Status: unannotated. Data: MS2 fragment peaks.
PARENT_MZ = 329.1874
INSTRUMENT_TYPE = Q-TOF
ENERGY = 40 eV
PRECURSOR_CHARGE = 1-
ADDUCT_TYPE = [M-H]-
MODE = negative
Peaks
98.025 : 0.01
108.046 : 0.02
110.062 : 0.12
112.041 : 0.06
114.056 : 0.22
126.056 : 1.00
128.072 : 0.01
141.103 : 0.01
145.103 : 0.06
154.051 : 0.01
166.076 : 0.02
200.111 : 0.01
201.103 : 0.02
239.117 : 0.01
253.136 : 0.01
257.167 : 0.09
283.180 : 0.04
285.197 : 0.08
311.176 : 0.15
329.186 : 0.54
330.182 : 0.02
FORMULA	C19H26N2O3
NAME	1-({[(1-phenylcyclopentyl)methyl]carbamoyl}methyl)pyrrolidine-2-carboxylic acid
SMILES	O=C(CN1CCCC1C(=O)O)NCC1(c2ccccc2)CCCC1
